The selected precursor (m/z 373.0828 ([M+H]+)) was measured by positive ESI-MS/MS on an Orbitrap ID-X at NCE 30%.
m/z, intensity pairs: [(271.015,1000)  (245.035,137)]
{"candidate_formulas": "C16H15F3N2O3S (-0.1 ppm), C14H17F5N2S2 (+0.5 ppm), C17H19F2O3PS (-1.4 ppm), C20H17ClO5 (-2.5 ppm); 85 CHNOPSFCl formulas within 5 ppm", "formula": "C16H15F3N2O3S", "smiles": "CCC(C(=O)Nc1nc(-c2c(F)cc(F)cc2F)c(C)s1)C(=O)OC"}
